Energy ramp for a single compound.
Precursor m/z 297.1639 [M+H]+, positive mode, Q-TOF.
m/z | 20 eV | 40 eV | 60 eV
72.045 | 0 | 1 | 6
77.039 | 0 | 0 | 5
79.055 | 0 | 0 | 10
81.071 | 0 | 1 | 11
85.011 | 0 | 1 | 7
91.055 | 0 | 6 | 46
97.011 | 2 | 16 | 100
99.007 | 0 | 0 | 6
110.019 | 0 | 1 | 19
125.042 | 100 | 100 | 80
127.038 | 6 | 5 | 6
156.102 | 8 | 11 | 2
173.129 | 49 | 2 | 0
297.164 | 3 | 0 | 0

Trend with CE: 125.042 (C7H9S+) dominant early, 97.011 (C5H5S+) dominant late.
1. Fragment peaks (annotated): 173.129 C8H17N2O2+; 156.102 C8H14NO2+; 125.042 C7H9S+; 110.019 C6H6S+; 97.011 C5H5S+; 81.071 C6H9+
2. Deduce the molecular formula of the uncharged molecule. C15H24N2O2S
3. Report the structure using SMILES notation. Cc1ccc(C(C)NCC2CCC(C(=O)N(C)C)O2)s1
